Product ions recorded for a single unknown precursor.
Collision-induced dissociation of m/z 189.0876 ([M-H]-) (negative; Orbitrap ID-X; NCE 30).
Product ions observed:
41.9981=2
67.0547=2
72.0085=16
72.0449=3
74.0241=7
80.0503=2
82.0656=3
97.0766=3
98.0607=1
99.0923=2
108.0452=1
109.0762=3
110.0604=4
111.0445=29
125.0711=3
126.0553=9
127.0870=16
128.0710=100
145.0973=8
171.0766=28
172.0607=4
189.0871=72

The [M-H]- assignment implies a neutral mass of 189.0876 + 1.0073 = 190.0949 Da.
How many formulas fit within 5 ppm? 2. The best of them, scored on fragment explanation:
C7H14N2O4 -2.5 ppm, 99%
C8H15FN2S +4.6 ppm, 5%
m/z 128.0710 -> C6H10NO2- (from C7H14N2O4); no match within C8H15FN2S.
Best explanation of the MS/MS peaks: C7H14N2O4 (-2.5 ppm, RDBE 2).
Fragment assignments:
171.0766 C7H11N2O3-, loss of water (H2O)
145.0973 C6H13N2O2-, loss of carbon dioxide (CO2)
128.0710 C6H10NO2-, loss of CH3NO2
127.0870 C6H11N2O-, loss of CH2O3
126.0553 C6H8NO2-, loss of CH5NO2
111.0445 C6H7O2-, loss of CH6N2O2
110.0604 C6H8NO-, loss of CH5NO3
74.0241 C2H4NO2-, loss of C5H9NO2; glycinate
72.0085 C2H2NO2-, loss of C5H11NO2
It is 2,6-Diaminopimelic acid, C7H14N2O4; SMILES string NC(CCCC(N)C(=O)O)C(=O)O.
Identify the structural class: Carboxylic acids and derivatives
